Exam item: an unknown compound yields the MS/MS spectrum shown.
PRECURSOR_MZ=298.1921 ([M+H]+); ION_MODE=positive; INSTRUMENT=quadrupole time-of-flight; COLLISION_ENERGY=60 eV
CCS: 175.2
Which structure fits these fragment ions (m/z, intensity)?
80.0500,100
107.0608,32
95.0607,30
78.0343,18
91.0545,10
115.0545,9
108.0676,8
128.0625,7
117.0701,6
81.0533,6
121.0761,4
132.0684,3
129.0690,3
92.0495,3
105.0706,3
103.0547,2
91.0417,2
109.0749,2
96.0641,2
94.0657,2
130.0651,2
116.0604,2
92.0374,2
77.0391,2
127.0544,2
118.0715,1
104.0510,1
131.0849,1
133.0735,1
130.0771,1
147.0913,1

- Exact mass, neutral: 297.1841
- Major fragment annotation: 107.0608 C6H7N2+; 95.0607 C5H7N2+; 80.0500 C5H6N+
- Annotate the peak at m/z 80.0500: C5H6N+
- Anyone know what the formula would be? C18H23N3O
- In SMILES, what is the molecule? Nc1cc(CN2CCC(c3ccccc3)C(CO)C2)ccn1
